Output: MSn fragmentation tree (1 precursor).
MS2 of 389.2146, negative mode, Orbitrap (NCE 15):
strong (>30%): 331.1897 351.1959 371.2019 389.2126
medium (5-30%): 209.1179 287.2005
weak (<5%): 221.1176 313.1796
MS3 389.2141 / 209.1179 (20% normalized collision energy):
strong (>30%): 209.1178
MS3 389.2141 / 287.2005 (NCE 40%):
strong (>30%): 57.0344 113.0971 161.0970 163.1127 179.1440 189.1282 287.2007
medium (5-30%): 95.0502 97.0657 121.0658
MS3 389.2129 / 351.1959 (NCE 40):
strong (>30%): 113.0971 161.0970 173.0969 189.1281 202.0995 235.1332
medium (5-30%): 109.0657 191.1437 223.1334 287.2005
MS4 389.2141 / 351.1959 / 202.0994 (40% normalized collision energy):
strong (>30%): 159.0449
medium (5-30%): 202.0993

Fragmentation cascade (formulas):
C20H31F2O5-, minus C8H14F2O2 gives C12H17O3-
C20H31F2O5-, minus FH3O gives C20H28FO4-, minus C7H14FO2 gives C13H14O2-
1. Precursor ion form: [M-H]-
2. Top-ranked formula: C20H32F2O5
3. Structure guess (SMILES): CCCCC(F)(F)C1(O)CCC2C(CC(=O)C2CCCCCCC(=O)O)O1
4. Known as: Lubiprostone
